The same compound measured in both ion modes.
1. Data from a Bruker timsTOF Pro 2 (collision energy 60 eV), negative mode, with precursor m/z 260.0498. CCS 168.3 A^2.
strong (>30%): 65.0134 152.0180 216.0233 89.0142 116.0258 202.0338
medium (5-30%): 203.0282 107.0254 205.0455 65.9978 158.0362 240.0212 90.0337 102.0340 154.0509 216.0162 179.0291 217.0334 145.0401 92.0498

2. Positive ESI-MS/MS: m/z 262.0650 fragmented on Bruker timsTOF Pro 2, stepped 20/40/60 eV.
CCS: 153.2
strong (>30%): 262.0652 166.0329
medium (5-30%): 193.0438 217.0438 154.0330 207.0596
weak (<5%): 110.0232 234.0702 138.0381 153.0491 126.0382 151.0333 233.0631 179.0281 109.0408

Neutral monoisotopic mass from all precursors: 261.0571 from 260.0498 as [M-H]-, 261.0577 from 262.0650 as [M+H]+.
Q: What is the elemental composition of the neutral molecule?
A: C12H11N3O2S
Q: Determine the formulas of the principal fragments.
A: from the [M-H]- precursor, 216.0233 C10H6N3OS-; 179.0291 C8H7N2OS-; 65.9978 C3NO-
Q: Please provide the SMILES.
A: Cc1sc2nc(Cc3ccon3)[nH]c(=O)c2c1C
